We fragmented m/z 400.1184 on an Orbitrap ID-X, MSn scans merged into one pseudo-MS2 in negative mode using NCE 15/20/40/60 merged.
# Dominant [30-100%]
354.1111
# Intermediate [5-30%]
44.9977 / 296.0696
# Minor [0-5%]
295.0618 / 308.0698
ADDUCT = [M+HCOO]-
NEUTRAL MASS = 355.1200
FORMULA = C18H18ClN5O
RDBE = 12
CLASS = Benzenoids > Benzene and substituted derivatives > Aniline and substituted anilines
SMILES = OCCCNc1cc(-c2ccnc(Nc3cccc(Cl)c3)n2)ccn1
